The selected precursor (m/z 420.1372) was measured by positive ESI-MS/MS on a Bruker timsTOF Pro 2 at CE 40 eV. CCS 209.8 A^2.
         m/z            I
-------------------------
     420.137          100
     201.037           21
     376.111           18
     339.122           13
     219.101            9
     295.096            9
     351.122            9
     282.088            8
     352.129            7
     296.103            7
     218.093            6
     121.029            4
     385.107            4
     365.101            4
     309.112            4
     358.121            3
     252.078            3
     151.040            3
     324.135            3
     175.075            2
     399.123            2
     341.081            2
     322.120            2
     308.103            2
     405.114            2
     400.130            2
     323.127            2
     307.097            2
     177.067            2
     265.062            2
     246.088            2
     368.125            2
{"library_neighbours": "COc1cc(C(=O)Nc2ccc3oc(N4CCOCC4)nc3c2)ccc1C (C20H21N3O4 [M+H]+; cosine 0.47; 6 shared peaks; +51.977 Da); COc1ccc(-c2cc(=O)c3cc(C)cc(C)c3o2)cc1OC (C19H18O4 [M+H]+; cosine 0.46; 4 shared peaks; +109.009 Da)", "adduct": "[M+H]+", "candidate_formulas": "C15H17N9O6 (-0.6 ppm), C20H19F2N3O5 (+1.5 ppm), C15H25F3NO7P (-5.1 ppm), C16H15F2N9O3 (+7.9 ppm); 185 CHNOPSFCl formulas within 10 ppm", "formula": "C20H19F2N3O5", "fragments": "376.111 C18H16F2N3O4+, 352.129 C19H18N3O4+, 201.037 C9H7F2O3+", "groups": "amide; methoxy; benzene ring; morpholine", "smiles": "COc1cc(C(=O)Nc2ccc3oc(N4CCOCC4)nc3c2)ccc1OC(F)F"}
